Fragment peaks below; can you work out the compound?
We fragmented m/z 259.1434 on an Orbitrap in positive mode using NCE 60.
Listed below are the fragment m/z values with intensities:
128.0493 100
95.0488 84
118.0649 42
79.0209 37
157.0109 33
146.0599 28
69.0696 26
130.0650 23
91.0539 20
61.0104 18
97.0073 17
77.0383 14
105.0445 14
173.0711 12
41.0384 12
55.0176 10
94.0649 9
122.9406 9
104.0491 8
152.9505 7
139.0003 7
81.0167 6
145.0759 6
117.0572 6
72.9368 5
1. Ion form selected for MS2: [M+H]+
2. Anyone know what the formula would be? C15H18N2O2
3. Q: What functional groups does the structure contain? amide; benzene ring
4. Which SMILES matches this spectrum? C=C(C)CCNC(=O)C1CC(c2ccccc2)=NO1
